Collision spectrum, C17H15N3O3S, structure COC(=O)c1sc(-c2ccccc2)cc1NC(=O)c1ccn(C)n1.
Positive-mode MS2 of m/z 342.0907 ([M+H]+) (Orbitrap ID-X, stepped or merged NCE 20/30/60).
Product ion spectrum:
310.065	100	C16H12N3O2S+
127.050	63
109.039	58	C5H5N2O+
